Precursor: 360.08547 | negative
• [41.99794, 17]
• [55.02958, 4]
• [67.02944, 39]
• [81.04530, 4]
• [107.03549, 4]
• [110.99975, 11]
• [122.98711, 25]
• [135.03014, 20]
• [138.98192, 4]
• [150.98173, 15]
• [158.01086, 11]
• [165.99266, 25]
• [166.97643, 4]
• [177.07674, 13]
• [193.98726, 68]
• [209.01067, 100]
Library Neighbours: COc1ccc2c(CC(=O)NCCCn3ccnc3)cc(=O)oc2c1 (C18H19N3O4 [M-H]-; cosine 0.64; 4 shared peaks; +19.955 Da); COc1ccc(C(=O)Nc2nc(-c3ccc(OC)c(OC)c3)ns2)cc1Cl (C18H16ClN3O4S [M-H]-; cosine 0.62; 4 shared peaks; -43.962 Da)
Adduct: [M-H]-
Formula: C16H16ClN5O3
Diagnostic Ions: 41.99794 = cyanate
Rdbe: 11
Smiles: C(=O)(Nc1nnc(-c2ccnn2C(C)C)o1)c1cc(Cl)ccc1OC
Instrument: Orbitrap ID-X
Collision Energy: NCE 60%
